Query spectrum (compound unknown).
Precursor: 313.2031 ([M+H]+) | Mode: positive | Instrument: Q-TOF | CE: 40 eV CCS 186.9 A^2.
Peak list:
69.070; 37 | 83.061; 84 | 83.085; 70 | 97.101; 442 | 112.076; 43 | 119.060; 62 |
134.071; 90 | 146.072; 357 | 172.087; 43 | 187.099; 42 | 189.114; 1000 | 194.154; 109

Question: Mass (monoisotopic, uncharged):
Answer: 312.1950
Question: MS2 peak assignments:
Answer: 189.114 C10H13N4+, 146.072 C8H8N3+, 97.101 C7H13+
Question: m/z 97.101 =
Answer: C7H13+
Question: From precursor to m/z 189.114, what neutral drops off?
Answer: C8H12O
Question: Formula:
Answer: C18H24N4O
Question: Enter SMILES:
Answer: N#Cc1ccc(N2CCN(C(=O)CC3CCCCC3)CC2)cn1
